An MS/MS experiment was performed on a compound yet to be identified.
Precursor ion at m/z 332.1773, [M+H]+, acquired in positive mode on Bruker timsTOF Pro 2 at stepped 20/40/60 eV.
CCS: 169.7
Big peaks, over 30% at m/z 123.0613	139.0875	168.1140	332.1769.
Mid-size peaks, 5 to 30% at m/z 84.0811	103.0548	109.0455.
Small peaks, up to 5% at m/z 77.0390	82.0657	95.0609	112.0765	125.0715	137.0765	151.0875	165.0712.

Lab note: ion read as [M+H]+, so M = 332.1773 - 1.0073 = 331.1700 Da.
Of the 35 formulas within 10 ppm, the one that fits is C18H22FN3O2 (+1.3 ppm, RDBE 9).
Consistent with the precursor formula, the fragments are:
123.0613 C8H8F+, loss of C10H15N3O2
109.0455 C7H6F+, loss of C11H17N3O2; fluorobenzyl
84.0811 C5H10N+, loss of C13H13FN2O2; tetrahydropyridinium (piperidine type)
82.0657 C5H8N+, loss of C13H15FN2O2
77.0390 C6H5+, loss of C12H18FN3O2; phenyl
Result: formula C18H22FN3O2, SMILES Cc1noc(C2CCCN(C(=O)CC(C)c3cccc(F)c3)C2)n1
